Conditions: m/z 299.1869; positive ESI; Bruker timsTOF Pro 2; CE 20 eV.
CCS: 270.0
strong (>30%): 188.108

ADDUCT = [M+H]+
FORMULA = C17H22N4O
SMILES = CN(Cc1ncc[nH]1)C(=O)c1ccc(N2CCCCC2)cc1
